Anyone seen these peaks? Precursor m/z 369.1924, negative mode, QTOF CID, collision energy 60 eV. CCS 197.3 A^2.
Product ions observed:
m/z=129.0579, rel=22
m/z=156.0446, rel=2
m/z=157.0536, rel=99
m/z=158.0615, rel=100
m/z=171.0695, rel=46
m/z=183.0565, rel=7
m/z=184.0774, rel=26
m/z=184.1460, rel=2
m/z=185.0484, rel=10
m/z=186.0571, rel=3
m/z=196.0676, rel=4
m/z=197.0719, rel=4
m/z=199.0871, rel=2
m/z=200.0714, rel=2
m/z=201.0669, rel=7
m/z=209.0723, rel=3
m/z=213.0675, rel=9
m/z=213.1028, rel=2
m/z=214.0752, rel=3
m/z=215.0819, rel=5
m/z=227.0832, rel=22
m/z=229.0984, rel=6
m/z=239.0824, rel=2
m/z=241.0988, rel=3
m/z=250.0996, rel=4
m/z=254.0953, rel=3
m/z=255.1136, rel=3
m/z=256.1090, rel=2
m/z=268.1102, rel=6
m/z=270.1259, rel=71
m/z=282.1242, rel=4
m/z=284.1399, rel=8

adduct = [M-H]-
precursor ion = C20H25N4O3-
formula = C20H26N4O3
groups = amide; phenol; tertiary amine; benzene ring; pyridine; piperazine
smiles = C1CN(C(=O)c2cnc3c(C)cccc3c2O)CCN1CC(=O)NC(C)C
